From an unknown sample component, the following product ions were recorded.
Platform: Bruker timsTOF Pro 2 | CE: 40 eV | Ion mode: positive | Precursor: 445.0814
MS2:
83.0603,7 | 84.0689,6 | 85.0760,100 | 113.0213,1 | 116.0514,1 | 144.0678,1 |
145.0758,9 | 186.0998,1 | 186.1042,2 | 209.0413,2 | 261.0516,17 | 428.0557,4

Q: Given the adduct [M+NH4]+, what is the neutral mass? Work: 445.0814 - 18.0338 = 427.0476 Da.
279 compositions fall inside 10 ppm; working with C17H15F2N3O4S2 (+0.9 ppm; RDBE 11).
Main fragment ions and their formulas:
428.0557 C17H16F2N3O4S2+, loss of ammonia from the adduct (H3N)
85.0760 C4H9N2+, loss of C13H10F2N2O4S2
84.0689 C4H8N2+, loss of C13H11F2N2O4S2
83.0603 C4H7N2+, loss of C13H12F2N2O4S2
Fragmentation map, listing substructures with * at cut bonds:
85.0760 *N1CCN(*)CC1
84.0689 *N1CCN(*)CC1
83.0603 *N1CCN(*)CC1
All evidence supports C17H15F2N3O4S2 with the connectivity N#Cc1ccccc1S(=O)(=O)N1CCN(S(=O)(=O)c2cc(F)ccc2F)CC1.
Positional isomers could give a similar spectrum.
